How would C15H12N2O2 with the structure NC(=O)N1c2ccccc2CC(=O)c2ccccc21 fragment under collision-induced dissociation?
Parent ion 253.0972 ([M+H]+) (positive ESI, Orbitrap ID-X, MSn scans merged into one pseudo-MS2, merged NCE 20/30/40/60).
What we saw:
m/z=75.023 | y=2; m/z=77.039 | y=2; m/z=128.049 | y=13; m/z=146.060 | y=4; m/z=150.046 | y=5; m/z=151.054 | y=2; m/z=152.062 | y=19; m/z=153.070 | y=3; m/z=154.065 | y=4; m/z=165.070 | y=2; m/z=167.073 | y=8; m/z=169.065 | y=2; m/z=178.065 | y=15; m/z=179.073 | y=18; m/z=180.081 | y=100; m/z=182.097 | y=18; m/z=208.076 | y=73; m/z=210.091 | y=27; m/z=236.071 | y=31; m/z=253.097 | y=6
